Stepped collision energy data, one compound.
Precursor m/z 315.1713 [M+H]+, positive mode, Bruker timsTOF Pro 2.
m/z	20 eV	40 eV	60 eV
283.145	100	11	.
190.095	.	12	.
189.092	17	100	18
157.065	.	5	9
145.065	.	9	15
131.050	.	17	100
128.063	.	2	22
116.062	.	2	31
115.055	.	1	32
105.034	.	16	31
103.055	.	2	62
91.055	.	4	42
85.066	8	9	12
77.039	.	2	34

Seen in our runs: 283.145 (C17H19N2O2+) tops the low-energy scan, 131.050 (C9H7O+) tops the high-energy scan.
Assign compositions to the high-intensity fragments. 283.145 C17H19N2O2+, 145.065 C10H9O+, 131.050 C9H7O+, 128.063 C10H8+, 116.062 C9H8+, 115.055 C9H7+, 103.055 C8H7+, 91.055 C7H7+
Molecular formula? C18H22N2O3
Elucidated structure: COC1(c2noc(-c3ccc(C4CCCOC4)cc3)n2)CCC1
